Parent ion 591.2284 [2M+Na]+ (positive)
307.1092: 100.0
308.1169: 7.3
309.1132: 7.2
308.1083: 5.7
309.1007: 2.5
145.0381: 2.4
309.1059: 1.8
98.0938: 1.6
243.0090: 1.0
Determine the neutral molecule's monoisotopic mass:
284.1195
Which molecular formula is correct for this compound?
C13H20N2O3S
Functional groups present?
amide; methoxy; thiophene
Proposed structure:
c1c(C(N)=O)csc1C(=O)NC(CCCC)COC
MS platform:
Bruker timsTOF Pro 2
Collision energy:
40 eV
CCS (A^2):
232.3
